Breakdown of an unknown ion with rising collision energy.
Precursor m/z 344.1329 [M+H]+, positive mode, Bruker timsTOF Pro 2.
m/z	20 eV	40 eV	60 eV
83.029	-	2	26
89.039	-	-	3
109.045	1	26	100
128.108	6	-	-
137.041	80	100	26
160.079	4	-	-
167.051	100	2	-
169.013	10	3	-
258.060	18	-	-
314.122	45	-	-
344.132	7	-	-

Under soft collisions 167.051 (C9H8FO2+) leads; under hard collisions 109.045 (C7H6F+) leads.
fragments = 314.122 C15H21FNO3S+; 258.060 C11H13FNO3S+; 169.013 C8H6FOS+; 167.051 C9H8FO2+; 137.041 C8H6FO+; 109.045 C7H6F+; 83.029 C5H4F+
formula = C16H22FNO4S
smiles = CC(C(=O)NC(C)(C)C)S(=O)Cc1cc(F)cc2c1OCOC2
